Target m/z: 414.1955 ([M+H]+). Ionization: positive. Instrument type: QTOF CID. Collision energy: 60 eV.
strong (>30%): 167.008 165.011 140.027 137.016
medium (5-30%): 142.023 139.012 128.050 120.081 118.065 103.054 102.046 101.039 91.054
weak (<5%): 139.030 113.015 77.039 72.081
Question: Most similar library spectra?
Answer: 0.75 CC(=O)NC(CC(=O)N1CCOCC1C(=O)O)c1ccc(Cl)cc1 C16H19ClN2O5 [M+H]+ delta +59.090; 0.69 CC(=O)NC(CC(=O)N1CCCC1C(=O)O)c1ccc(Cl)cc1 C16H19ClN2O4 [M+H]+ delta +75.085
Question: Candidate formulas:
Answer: C13H28F5N5O2S (-0.4 ppm), C14H30ClFN7O2P (+2.7 ppm), C23H28ClN3O2 (+2.9 ppm), C18H31N5O2S2 (-8.9 ppm); 97 CHNOPSFCl formulas within 10 ppm
Question: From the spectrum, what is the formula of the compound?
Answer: C23H28ClN3O2
Question: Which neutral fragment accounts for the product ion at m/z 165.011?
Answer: C14H23N3O
Question: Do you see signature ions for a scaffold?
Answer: 91.054 = benzyl/tropylium, 77.039 = phenyl
Question: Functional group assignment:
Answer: amide, tertiary amine, benzene ring, pyrrolidine, aryl chloride
Question: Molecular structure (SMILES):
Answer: CC(=O)NC(CC(=O)NCC(c1ccccc1)N1CCCC1)c1ccc(Cl)cc1
